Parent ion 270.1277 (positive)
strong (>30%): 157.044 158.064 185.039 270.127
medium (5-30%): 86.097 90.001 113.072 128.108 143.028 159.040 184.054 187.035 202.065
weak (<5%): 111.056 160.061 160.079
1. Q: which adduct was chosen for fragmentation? [M+H]+
2. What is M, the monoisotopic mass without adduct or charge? 269.1198
3. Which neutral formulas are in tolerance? C12H16F5N (+0.5 ppm), C9H20FN3O3S (-1.9 ppm), C12H19N3O2S (+2.3 ppm), C14H20ClNO2 (+8.1 ppm); 18 CHNOPSFCl formulas within 10 ppm
4. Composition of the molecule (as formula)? C12H19N3O2S
5. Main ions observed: 202.065 C7H12N3O2S+; 185.039 C7H9N2O2S+; 184.054 C7H10N3OS+; 158.064 C7H12NOS+; 157.044 C6H9N2OS+; 113.072 C5H9N2O+; 90.001 C2H4NOS+; 86.097 C5H12N+
6. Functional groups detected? amide, thioether
7. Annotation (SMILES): Cc1noc(C(C)SCC(=O)NC2CCCC2)n1
8. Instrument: Bruker timsTOF Pro 2
9. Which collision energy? 20 eV
10. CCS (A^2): 163.5
